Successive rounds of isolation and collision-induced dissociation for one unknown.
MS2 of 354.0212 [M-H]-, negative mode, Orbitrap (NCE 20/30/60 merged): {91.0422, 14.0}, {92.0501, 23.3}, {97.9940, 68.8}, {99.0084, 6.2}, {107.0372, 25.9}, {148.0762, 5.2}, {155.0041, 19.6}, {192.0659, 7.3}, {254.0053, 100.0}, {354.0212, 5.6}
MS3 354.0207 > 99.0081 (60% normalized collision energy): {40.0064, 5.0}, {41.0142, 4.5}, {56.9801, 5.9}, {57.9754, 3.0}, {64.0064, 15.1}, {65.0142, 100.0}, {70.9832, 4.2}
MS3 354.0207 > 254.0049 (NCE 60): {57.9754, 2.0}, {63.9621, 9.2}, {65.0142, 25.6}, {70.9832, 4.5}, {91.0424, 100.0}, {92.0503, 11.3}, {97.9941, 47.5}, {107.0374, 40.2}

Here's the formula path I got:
C13H12N3O5S2- -(C9H9N3O2S2)-> C4H3O3-
C13H12N3O5S2- -(C4H4O3)-> C9H8N3O2S2-
Q: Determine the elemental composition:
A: C13H13N3O5S2
Q: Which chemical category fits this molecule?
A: Benzenoids > Benzene and substituted derivatives > Benzenesulfonamides
Q: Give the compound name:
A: succinylsulfathiazole
Q: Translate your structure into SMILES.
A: O=C(O)CCC(=O)Nc1ccc(S(=O)(=O)Nc2nccs2)cc1
